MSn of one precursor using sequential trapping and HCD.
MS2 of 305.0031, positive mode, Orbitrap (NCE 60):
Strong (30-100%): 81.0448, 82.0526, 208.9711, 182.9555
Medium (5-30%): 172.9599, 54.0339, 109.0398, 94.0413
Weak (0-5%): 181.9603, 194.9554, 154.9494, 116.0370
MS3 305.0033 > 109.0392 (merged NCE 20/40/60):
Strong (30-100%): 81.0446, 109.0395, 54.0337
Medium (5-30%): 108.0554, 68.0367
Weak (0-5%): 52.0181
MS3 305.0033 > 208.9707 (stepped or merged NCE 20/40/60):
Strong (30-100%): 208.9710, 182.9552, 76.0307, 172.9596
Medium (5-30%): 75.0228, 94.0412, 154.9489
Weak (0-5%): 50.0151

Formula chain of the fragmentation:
C12H10BrN4O+ -(C4H4N2O)-> C8H6BrN2+
1. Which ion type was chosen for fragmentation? [M+H]+
2. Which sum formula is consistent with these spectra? C12H9BrN4O
3. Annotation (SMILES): Brc1cccc(-c2noc(Cn3ccnc3)n2)c1
